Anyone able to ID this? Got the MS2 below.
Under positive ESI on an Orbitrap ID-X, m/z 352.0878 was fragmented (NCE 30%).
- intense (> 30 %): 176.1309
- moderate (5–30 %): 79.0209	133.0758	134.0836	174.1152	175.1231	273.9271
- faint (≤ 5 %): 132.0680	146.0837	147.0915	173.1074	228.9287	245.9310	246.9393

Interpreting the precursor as [M+H]+ gives M = 352.0878 - 1.0073, i.e. 351.0805 Da.
Of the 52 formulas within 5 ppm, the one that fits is C16H18ClN3O2S (-0.9 ppm, RDBE 9).
Product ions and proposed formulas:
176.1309 C11H16N2+, loss of C5H3ClNO2S
175.1231 C11H15N2+, loss of C5H4ClNO2S
174.1152 C11H14N2+, loss of C5H5ClNO2S
134.0836 C8H10N2+, loss of C8H9ClNO2S
133.0758 C8H9N2+, loss of C8H10ClNO2S
Fragment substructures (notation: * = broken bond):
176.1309 *N1CC(C)CN(C)c2ccccc21
175.1231 *N1CC(C)CN(C)c2ccccc21
174.1152 *N1CC(C)CN(C)c2ccccc21
Best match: n1cc(Cl)cc(S(=O)(=O)N2CC(C)CN(C)c3ccccc32)c1 [C16H18ClN3O2S]
